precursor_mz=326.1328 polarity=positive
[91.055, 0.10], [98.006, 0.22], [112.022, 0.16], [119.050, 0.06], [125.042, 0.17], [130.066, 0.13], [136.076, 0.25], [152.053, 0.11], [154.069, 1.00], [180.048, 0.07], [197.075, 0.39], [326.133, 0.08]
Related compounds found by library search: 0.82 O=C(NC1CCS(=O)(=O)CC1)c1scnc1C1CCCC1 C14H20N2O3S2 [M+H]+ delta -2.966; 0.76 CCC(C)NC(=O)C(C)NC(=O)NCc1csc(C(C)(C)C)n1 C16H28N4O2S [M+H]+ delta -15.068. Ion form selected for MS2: [M+H]+. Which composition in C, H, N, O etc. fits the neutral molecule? C18H19N3OS. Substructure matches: amide; nitrile; benzene ring; thiazole. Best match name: N-[1-(4-cyanophenyl)ethyl]-4-cyclopentyl-1,3-thiazole-5-carboxamide. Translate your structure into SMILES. CC(NC(=O)c1scnc1C1CCCC1)c1ccc(C#N)cc1. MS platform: Bruker timsTOF Pro 2. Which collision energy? 40 eV. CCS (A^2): 186.5.
